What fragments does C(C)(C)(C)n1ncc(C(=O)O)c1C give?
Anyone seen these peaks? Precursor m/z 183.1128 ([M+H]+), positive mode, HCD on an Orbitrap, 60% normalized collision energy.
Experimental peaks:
big peaks [> 30 %]: m/z 42.0336 56.0492 57.0696 83.0599 109.0392 127.0498
mid-size peaks [5–30 %]: m/z 41.0384
small peaks [≤ 5 %]: m/z 53.0383 54.0335 68.0127 84.0440
